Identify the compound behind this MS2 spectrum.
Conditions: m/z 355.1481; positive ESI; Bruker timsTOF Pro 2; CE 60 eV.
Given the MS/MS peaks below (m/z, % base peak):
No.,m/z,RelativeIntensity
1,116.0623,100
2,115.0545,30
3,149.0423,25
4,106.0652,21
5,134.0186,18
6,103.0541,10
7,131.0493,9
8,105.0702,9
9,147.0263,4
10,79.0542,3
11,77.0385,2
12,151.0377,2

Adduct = [M+H]+
Neutral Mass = 354.1402
Precursor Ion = C20H23N2O2S+
Fragments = 149.0423 C9H9S+; 134.0186 C8H6S+; 116.0623 C9H8+; 115.0545 C9H7+; 106.0652 C7H8N+
Formula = C20H22N2O2S
Rdbe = 11
Groups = amide, thioether, benzene ring
Smiles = CC(=O)NC(CC(=O)NC1CCSc2ccccc21)c1ccccc1
